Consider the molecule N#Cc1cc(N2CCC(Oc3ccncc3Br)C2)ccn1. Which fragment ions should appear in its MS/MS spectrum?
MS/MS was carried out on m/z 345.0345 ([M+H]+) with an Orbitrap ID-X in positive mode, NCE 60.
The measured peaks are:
+++ above 30% of base peak: 132.0552 [C7H6N3+]	172.0867 [C10H10N3+]
++ 5-30%: 130.0396 [C7H4N3+]	173.9548 [C5H5BrNO+]
+ below 5%: 118.0521 [C7H6N2+]	144.0552 [C8H6N3+]	145.0631 [C8H7N3+]
